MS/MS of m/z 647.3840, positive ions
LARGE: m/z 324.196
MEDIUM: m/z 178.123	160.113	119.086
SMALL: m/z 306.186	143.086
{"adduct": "[2M+H]+", "formula": "C21H25NO2", "smiles": "Cc1ccc(C)c(CC(=O)N2CCC(CO)(c3ccccc3)C2)c1", "instrument": "Bruker timsTOF Pro 2", "collision_energy": "stepped 20/40/60 eV", "ccs": "258.9"}
